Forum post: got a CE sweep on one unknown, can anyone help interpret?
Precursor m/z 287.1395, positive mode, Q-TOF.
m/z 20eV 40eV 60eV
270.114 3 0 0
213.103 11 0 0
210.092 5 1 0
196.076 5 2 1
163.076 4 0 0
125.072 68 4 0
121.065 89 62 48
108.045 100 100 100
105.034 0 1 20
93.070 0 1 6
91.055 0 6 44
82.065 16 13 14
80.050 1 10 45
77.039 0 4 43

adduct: [M+H]+
fragments: 213.103 C13H13N2O+; 125.072 C6H9N2O+; 121.065 C8H9O+; 108.045 C6H6NO+; 91.055 C7H7+; 82.065 C5H8N+; 80.050 C5H6N+; 77.039 C6H5+
formula: C16H18N2O3
smiles: COC(=O)CC(NC(=O)c1cccn1C)c1ccccc1
name: methyl 3-[(1-methyl-1H-pyrrol-2-yl)formamido]-3-phenylpropanoate
